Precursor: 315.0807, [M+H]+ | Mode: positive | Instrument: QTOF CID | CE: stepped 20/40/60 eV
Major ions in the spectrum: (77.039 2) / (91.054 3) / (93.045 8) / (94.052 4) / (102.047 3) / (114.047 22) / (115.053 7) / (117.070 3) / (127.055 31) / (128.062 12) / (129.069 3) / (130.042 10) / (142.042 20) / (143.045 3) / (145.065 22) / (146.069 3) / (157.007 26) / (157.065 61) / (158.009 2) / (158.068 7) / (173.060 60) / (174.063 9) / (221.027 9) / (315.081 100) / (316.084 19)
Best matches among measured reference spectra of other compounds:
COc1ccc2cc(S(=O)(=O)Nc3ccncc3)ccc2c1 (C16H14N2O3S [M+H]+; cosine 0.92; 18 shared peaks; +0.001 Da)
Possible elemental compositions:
C24H10O (+0.8 ppm), C14H19O4PS (-2.4 ppm), C10H13F3N2O6 (+2.7 ppm), C16H14N2O3S (+2.9 ppm); 69 CHNOPSFCl formulas within 10 ppm
Suggest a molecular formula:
C16H14N2O3S
Give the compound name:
4-methoxy-N-(pyridin-4-yl)naphthalene-1-sulfonamide
Best-matching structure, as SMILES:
COc1ccc(S(=O)(=O)Nc2ccncc2)c2ccccc12
